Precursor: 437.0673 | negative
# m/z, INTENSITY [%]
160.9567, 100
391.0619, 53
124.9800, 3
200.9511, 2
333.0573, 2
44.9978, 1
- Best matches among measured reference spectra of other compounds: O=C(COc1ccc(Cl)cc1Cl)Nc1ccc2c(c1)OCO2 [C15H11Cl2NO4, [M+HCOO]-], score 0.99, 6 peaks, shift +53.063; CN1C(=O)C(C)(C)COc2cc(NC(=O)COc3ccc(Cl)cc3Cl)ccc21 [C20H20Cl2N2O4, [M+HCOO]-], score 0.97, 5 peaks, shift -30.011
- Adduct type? [M+HCOO]-
- Neutral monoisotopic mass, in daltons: 392.0694
- Which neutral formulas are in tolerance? C11H19Cl2F5N2O3 (-0.5 ppm), C19H18Cl2N2O3 (-0.9 ppm), C11H17F4N4O3PS (-1.1 ppm); 102 CHNOPSFCl formulas within 5 ppm
- What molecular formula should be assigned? C19H18Cl2N2O3
- Determine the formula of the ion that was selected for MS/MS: C20H19Cl2N2O5-
- Determine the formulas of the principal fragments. 391.0619 C19H17Cl2N2O3-; 160.9567 C6H3Cl2O-
- Please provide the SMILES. O=C(COc1ccc(Cl)cc1Cl)Nc1cccc(N2CCCCC2=O)c1
- MS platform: Orbitrap ID-X
- Which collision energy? merged NCE 15/20/60
